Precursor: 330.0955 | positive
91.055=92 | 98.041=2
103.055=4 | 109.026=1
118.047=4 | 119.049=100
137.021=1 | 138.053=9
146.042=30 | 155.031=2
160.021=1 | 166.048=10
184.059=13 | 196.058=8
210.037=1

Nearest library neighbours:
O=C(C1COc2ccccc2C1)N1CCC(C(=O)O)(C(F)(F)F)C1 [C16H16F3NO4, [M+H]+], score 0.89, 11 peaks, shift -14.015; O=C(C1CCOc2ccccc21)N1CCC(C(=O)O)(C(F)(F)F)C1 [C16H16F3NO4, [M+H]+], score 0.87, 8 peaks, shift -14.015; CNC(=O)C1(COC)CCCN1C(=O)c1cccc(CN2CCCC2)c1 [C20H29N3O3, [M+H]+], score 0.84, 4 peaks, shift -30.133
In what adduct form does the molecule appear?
[M+H]+
Provide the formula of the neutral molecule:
C15H14F3NO4
Assign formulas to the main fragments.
184.059 C6H9F3NO2+, 166.048 C6H7F3NO+, 146.042 C6H6F2NO+, 119.049 C8H7O+, 91.055 C7H7+
Fingerprint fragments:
91.055 = benzyl/tropylium
Moieties:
carboxylic acid, amide, benzene ring, pyrrolidine, trifluoromethyl
Give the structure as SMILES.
O=C(C1COc2ccccc21)N1CCC(C(=O)O)(C(F)(F)F)C1
Name:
1-(2,3-dihydro-1-benzofuran-3-carbonyl)-3-(trifluoromethyl)pyrrolidine-3-carboxylic acid
Instrument:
Bruker timsTOF Pro 2
CE:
40 eV
CCS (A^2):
166.8
